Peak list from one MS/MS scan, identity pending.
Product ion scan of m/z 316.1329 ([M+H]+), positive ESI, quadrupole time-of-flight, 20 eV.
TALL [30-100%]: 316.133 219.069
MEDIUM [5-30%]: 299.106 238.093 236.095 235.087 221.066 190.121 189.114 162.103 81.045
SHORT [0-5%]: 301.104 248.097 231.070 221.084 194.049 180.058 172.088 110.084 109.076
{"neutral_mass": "315.1251", "precursor_ion": "C16H19ClN5+", "fragments": "236.095 C12H15ClN3+, 219.069 C12H12ClN2+, 189.114 C10H13N4+", "formula": "C16H18ClN5", "rdbe": "10", "groups": "aniline nitrogen, benzene ring, pyrazole, aryl chloride", "smiles": "CC(C)c1c(NCc2cn[nH]c2)cnn1-c1ccccc1Cl"}
